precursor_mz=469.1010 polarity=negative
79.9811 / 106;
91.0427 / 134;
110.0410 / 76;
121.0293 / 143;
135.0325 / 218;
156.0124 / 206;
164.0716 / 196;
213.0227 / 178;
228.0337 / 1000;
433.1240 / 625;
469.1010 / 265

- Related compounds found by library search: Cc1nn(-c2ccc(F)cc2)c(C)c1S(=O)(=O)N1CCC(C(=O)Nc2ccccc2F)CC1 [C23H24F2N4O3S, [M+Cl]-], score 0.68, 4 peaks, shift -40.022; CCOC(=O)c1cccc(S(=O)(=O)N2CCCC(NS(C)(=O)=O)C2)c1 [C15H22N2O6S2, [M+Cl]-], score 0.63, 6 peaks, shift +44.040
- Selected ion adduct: [M+Cl]-
- So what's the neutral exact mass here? 434.1312
- Candidate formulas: C21H23FN2O5S (+1.0 ppm), C12H23ClF3N8O2P (-1.4 ppm), C14H21ClF2N10S (-2.8 ppm), C11H24F2N8O4S2 (-3.2 ppm), C9H24ClF4N8O3P (-4.1 ppm); 124 CHNOPSFCl formulas within 5 ppm
- What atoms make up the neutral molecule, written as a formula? C21H23FN2O5S
- Functional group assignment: ester, amide, sulfonamide, benzene ring, piperidine, aryl fluoride
- Structure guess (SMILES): CCOC(=O)c1cccc(S(=O)(=O)N2CCC(C(=O)Nc3ccc(F)cc3)CC2)c1
- Which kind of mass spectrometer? Orbitrap ID-X, MSn scans merged into one pseudo-MS2
- CE: stepped or merged NCE 15/20/40/60
